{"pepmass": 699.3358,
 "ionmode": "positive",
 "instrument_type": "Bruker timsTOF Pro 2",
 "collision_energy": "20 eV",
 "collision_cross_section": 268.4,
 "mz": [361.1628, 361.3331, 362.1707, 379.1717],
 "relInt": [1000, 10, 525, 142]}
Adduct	[2M+Na]+
Formula	C19H22N4O2
Fragments	361.1628 C19H22N4NaO2+
Rdbe	11
